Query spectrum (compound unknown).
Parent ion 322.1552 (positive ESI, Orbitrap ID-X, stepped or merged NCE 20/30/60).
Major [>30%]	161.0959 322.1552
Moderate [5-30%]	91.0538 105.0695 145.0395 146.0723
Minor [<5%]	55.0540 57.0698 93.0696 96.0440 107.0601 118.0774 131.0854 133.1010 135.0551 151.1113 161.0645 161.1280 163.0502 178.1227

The [M+H]+ assignment implies a neutral mass of 322.1552 - 1.0073 = 321.1479 Da.
Exam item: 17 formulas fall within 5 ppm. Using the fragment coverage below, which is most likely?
C10H21FN7O2P +0.3 ppm, 89%
C19H19N3O2 +0.6 ppm, 100%
C9H17F2N9O2 +1.9 ppm, 89%
C16H20FN3O3 -2.9 ppm, 100%
C14H19F4N3O +4.7 ppm, 89%
Result: C19H19N3O2 (+0.6 ppm, RDBE 12). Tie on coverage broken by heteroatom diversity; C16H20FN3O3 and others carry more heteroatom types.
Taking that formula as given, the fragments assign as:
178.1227 C11H16NO+, loss of C8H4N2O
161.0959 C11H13O+, loss of C8H7N3O
145.0395 C8H5N2O+, loss of C11H15NO
118.0774 C9H10+, loss of C10H10N3O2
Top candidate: 4-TERT-BUTYL-N-[3-(PYRIDIN-2-YL)-1,2-OXAZOL-5-YL]BENZAMIDE, C19H19N3O2, SMILES CC(C)(C)c1ccc(C(=O)Nc2cc(-c3ccccn3)no2)cc1
